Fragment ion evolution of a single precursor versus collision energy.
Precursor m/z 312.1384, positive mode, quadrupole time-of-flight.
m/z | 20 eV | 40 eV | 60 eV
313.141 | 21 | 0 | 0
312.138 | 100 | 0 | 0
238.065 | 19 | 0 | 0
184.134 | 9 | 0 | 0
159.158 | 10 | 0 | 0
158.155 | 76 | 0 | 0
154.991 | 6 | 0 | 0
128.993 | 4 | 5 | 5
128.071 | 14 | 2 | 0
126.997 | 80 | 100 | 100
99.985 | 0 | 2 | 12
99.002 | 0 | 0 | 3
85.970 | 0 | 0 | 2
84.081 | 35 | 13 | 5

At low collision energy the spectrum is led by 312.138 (C14H22N3O3S+); at high energy, 126.997 (C4H3N2OS+) takes over.
- Determine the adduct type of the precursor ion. [M+H]+
- Fragment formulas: 238.065 C10H12N3O2S+; 158.155 C9H20NO+; 128.071 C6H10NO2+; 126.997 C4H3N2OS+; 84.081 C5H10N+
- Elemental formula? C14H21N3O3S
- Structure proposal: CC(C)COC1CCN(C(=O)C(=O)Nc2nccs2)CC1
